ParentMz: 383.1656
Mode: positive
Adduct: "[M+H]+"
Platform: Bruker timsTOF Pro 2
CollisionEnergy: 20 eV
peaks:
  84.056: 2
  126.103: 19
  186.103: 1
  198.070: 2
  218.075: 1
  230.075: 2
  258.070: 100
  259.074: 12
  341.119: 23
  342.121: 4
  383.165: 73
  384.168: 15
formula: C19H22N6OS
fragments: 341.119 C16H17N6OS+, 258.070 C13H12N3OS+, 126.103 C6H12N3+
groups: amide, thioether, benzene ring, pyrazole
name: 2-[(5-cyclopropyl-1-phenyl-1H-1,2,4-triazol-3-yl)sulfanyl]-N-[1-(propan-2-yl)-1H-pyrazol-5-yl]acetamide
smiles: CC(C)n1nccc1NC(=O)CSc1nc(C2CC2)n(-c2ccccc2)n1
